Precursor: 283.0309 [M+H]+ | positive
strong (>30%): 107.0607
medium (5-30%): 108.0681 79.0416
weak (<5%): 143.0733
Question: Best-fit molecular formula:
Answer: C12H11ClN2O2S
Question: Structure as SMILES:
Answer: CN(c1cccnc1)S(=O)(=O)c1ccccc1Cl
Question: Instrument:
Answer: Bruker timsTOF Pro 2
Question: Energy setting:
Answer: 40 eV
Question: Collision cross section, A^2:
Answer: 155.8
